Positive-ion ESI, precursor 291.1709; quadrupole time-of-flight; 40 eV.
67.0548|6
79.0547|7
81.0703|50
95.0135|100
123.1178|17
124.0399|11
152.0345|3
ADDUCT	[M+H]+
FORMULA	C16H22N2O3
SMILES	CC(NC(=O)CNC(=O)c1ccoc1)C1CC2CCC1C2
